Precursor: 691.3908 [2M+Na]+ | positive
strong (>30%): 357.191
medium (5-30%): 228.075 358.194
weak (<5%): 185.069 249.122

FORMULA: C17H26N4O3
PRECURSOR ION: C34H52N8NaO6+
RDBE: 7
GROUPS: amide; urea; pyridine; piperidine
SMILES: CCOC1CCN(C(=O)NCCC(=O)Nc2ccc(C)cn2)CC1
NAME: 3-[(4-ethoxypiperidine-1-carbonyl)amino]-N-(5-methylpyridin-2-yl)propanamide
INSTRUMENT: Bruker timsTOF Pro 2
COLLISION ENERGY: 20/40/60 eV combined
CCS: 263.3
